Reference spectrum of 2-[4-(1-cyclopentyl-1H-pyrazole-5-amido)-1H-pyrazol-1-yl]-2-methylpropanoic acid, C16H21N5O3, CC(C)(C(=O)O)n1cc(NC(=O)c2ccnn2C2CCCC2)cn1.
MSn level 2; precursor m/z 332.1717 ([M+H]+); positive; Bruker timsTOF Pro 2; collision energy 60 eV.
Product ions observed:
80.050(2.6)  84.056(3.8)(C3H6N3+)  95.024(100.0)(C4H3N2O+)  97.077(2.8)(C5H9N2+)  124.087(8.4)(C6H10N3+)
160.062(7.3)(C7H6N5+)  161.047(2.1)(C7H5N4O+)
Ion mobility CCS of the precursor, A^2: 175.6
